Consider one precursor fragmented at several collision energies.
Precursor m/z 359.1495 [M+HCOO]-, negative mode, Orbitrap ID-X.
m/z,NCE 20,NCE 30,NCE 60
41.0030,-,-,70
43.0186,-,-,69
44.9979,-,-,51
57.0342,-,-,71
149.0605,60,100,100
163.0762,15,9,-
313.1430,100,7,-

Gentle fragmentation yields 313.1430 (C19H21O4-) as the main ion, while stronger fragmentation makes 149.0605 (C9H9O2-) the main ion.
FORMULA: C19H22O4
SMILES: O=C(CCc1ccc(O)cc1)CC(O)CCc1ccc(O)cc1
NAME: Platyphyllonol
MAIN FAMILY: Betulaceae
